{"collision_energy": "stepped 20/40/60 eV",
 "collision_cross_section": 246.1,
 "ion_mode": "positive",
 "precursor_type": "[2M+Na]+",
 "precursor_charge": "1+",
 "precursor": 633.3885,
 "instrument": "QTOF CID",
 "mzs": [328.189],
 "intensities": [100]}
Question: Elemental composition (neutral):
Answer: C18H27NO3
Question: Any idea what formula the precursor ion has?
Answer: C36H54N2NaO6+
Question: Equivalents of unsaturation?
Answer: 6
